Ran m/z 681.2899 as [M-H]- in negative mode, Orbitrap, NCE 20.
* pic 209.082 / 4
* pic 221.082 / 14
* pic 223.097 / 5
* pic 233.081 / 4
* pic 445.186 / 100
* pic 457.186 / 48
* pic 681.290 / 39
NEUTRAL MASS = 682.2989
FORMULA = C37H46O12
PRECURSOR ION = C37H45O12-
FRAGMENTS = 457.186 C25H29O8-, 445.186 C24H29O8-, 233.081 C13H13O4-, 223.097 C12H15O4-, 221.082 C12H13O4-, 209.082 C11H13O4-
SMILES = c1(OC)c(C)c(O)c(Cc2c(O)c(Cc3c(O)c(C)c(OC)c(C(=O)CCC)c3O)c(O)c(C(=O)C(C)CC)c2O)c(O)c1C(=O)CCC
NAME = Agrimol B
